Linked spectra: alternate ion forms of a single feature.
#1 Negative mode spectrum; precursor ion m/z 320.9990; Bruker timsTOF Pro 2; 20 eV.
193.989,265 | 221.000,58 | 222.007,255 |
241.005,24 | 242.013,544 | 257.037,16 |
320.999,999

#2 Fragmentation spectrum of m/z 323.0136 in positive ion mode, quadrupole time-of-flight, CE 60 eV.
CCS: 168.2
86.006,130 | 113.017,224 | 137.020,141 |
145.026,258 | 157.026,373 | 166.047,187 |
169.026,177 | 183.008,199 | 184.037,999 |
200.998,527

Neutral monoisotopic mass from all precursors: 322.0063 from 320.9990 as [M-H]-, 322.0063 from 323.0136 as [M+H]+.
{"formula": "C11H9F3N2O2S2", "fragments": "from the [M+H]+ precursor, 113.017 C4H5N2S+; 86.006 C3H4NS+", "smiles": "CS(=O)(=O)Nc1ncc(Cc2ccc(F)c(F)c2F)s1"}
